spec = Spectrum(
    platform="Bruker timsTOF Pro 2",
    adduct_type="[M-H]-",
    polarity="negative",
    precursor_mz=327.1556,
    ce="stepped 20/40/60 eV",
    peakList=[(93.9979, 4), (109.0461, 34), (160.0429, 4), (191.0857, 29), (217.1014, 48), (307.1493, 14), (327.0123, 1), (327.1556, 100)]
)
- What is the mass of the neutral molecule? 328.1621
- Possible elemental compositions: C14H19F3N6 (+1.7 ppm), C16H25FN2O2S (+2.4 ppm), C19H24N2OS (+5.9 ppm), C13H27Cl2FN4 (+9.7 ppm); 43 CHNOPSFCl formulas within 10 ppm
- Empirical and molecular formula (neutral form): C16H25FN2O2S
- Assigned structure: CC(Cc1ccccc1F)NCC1CCCC1NS(C)(=O)=O
